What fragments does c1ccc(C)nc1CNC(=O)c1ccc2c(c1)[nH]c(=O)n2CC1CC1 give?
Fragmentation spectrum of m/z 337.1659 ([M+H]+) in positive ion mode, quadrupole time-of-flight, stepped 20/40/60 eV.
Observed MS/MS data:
      Mass   Int. (%) assignment
  105.0457         13    C6H5N2+
  133.0408         34   C7H5N2O+
  146.0486          2   C8H6N2O+
  161.0357         89  C8H5N2O2+
  215.0824        100 C12H11N2O2+
  319.1563          3 C19H19N4O+
  337.1671         41 C19H21N4O2+
CCS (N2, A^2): 189.2
